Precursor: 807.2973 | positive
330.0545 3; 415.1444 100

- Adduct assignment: [2M+Na]+
- What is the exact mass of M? 392.1536
- Which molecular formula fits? C23H21FN2O3
- Instrument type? Bruker timsTOF Pro 2
- Which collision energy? stepped 20/40/60 eV
- CCS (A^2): 292.5
